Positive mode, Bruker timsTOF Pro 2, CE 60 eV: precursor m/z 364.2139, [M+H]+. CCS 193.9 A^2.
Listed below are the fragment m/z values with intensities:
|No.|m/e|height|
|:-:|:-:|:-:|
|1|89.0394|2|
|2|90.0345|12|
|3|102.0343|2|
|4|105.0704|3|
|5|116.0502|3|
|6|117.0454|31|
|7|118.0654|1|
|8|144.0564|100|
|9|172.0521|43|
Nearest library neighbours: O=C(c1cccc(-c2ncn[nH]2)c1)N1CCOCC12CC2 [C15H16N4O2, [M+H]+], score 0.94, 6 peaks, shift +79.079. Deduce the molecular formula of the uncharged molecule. C21H25N5O. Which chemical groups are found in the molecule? amide, tertiary amine, benzene ring. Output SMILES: C(C)(C)N(C)Cc1ccccc1CNC(=O)c1ccc(-c2ncn[nH]2)cc1. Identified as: N-[(2-{[methyl(propan-2-yl)amino]methyl}phenyl)methyl]-4-(1H-1,2,4-triazol-5-yl)benzamide.
